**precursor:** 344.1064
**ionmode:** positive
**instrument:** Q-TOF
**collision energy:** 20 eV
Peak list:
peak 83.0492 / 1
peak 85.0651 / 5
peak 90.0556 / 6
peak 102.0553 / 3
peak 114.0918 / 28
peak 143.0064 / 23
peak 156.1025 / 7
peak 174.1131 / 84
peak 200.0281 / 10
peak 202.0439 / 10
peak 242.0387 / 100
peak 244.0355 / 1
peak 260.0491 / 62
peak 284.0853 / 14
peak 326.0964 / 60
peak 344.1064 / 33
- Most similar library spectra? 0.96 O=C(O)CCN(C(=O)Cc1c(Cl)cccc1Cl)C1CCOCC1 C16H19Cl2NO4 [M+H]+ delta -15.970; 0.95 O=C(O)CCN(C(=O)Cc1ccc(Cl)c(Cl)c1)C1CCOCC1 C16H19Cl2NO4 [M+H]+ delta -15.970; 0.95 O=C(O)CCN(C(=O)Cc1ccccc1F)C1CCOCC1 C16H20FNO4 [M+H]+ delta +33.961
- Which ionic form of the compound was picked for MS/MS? [M+H]+
- Formulas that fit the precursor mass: C16H19ClFNO4 (+1.3 ppm), C17H20ClF2NS (+5.3 ppm), C17H14FN3O4 (+6.7 ppm), C15H14FN7S (-7.1 ppm); 75 CHNOPSFCl formulas within 10 ppm
- What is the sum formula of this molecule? C16H19ClFNO4
- Which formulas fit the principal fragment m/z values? 326.0964 C16H18ClFNO3+, 284.0853 C14H16ClFNO2+, 260.0491 C11H12ClFNO3+, 242.0387 C11H10ClFNO2+, 200.0281 C9H8ClFNO+, 174.1131 C8H16NO3+, 143.0064 C7H5ClF+, 114.0918 C6H12NO+
- Detected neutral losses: H2O (water) to 326.0964, C2H4O2 (acetic acid) to 284.0853
- Propose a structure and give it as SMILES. C1COCCC1N(CCC(=O)O)C(=O)Cc1c(F)cccc1Cl
